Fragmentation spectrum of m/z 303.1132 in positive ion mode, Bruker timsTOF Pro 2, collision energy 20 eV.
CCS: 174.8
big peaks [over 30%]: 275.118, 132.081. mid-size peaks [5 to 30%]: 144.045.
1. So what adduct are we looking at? [M+H-NH3]+
2. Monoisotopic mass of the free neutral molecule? 319.1321
3. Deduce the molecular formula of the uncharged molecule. C19H17N3O2
4. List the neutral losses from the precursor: CO (carbon monoxide) to 275.118
5. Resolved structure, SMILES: c1cccc2c1C(C(N)=O)N(C(=O)c1cc3ccccc3[nH]1)CC2
6. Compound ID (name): 2-(1H-indole-2-carbonyl)-1,2,3,4-tetrahydroisoquinoline-1-carboxamide
